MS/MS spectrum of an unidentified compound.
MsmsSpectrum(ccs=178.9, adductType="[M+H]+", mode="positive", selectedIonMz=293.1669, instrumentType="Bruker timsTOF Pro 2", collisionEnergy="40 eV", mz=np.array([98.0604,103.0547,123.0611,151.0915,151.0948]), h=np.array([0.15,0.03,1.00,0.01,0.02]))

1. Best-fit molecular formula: C16H21FN2O2
2. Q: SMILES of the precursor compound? CCC(NC(=O)C1CCCC(=O)N1)c1ccc(C)c(F)c1
3. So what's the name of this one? (2R)-N-[(1R)-1-(3-fluoro-4-methylphenyl)propyl]-6-oxopiperidine-2-carboxamide
